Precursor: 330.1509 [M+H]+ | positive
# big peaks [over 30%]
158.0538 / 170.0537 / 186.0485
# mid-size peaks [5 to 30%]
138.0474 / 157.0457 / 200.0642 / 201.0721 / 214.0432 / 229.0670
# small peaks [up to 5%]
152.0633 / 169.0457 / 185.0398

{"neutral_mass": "329.1427", "candidate_formulas": "C10H22F2N5O3P (+2.4 ppm), C19H20FNO3 (+2.7 ppm), C11H24FN3O5S (+4.7 ppm), C17H17F2N5 (-4.8 ppm); 44 CHNOPSFCl formulas within 10 ppm", "formula": "C19H20FNO3", "precursor_ion": "C19H21FNO3+", "fragments": "201.0721 C13H10FO+; 186.0485 C12H7FO+; 170.0537 C12H7F+; 158.0538 C11H7F+; 157.0457 C11H6F+", "smiles": "c1(-c2ccc(C(=O)N3CCCC(O)C3)c(F)c2)ccc(OC)cc1", "name": "1-{3-fluoro-4'-methoxy-[1,1'-biphenyl]-4-carbonyl}piperidin-3-ol", "instrument": "Bruker timsTOF Pro 2", "collision_energy": "60 eV", "ccs": "180.9"}
